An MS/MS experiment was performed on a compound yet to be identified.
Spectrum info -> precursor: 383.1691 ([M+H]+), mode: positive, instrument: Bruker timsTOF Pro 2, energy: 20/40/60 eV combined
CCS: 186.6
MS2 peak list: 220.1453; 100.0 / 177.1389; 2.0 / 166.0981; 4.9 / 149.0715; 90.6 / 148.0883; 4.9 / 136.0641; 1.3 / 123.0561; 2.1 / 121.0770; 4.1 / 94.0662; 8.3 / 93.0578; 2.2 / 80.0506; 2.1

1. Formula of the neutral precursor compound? C18H21F3N4O2
2. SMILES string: C(Oc1ccc(C(F)(F)F)cn1)C(C)(C)NC(=O)c1ccc(N(C)C)nc1
